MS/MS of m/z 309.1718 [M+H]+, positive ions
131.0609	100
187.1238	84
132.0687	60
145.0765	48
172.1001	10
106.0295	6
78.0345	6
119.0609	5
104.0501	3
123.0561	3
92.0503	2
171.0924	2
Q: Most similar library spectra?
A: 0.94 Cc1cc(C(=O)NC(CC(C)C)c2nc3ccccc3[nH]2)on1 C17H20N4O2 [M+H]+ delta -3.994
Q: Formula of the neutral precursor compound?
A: C18H20N4O
Q: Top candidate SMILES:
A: CC(C)CC(NC(=O)c1ccccn1)c1nc2ccccc2[nH]1
Q: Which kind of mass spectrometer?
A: Bruker timsTOF Pro 2
Q: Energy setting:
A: 40 eV
Q: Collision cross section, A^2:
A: 176.9
